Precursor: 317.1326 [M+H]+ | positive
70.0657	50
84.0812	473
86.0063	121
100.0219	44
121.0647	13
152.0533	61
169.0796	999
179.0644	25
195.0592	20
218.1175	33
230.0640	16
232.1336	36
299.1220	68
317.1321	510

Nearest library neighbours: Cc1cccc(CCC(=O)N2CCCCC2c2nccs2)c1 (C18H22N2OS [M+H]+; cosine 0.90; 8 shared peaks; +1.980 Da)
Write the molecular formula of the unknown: C17H20N2O2S
Candidate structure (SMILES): O=C(C(O)Cc1ccccc1)N1CCCCC1c1nccs1
MS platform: Bruker timsTOF Pro 2
Energy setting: 20 eV
Collision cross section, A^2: 167.8
